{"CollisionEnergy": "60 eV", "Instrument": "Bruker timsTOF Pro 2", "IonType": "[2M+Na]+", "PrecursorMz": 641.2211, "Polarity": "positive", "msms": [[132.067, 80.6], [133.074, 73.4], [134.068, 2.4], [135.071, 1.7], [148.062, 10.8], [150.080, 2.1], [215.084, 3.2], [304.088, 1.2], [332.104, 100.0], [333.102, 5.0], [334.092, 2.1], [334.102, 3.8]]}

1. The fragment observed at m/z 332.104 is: C14H19N3NaO3S+
2. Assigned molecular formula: C14H19N3O3S
3. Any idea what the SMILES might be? CCn1cc(S(=O)(=O)Nc2ccc(C)c(O)c2C)nc1C
4. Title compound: 1-ethyl-N-(3-hydroxy-2,4-dimethylphenyl)-2-methyl-1H-imidazole-4-sulfonamide
